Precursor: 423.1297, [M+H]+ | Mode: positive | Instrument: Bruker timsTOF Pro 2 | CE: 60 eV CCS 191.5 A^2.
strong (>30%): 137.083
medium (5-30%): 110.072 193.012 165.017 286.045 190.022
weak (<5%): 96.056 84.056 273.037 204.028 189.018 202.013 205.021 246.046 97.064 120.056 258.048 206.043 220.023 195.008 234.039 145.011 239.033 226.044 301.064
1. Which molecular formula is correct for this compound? C22H19FN4O2S
2. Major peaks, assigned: 193.012 C10H6FOS+; 137.083 C6H9N4+; 110.072 C5H8N3+
3. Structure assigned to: 7-[4-fluoro-3-(phenoxymethyl)-1-benzothiophene-2-carbonyl]-3-methyl-5H,6H,7H,8H-[1,2,4]triazolo[4,3-a]pyrazine
4. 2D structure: Cc1nnc2n1CCN(C(=O)c1sc3cccc(F)c3c1COc1ccccc1)C2
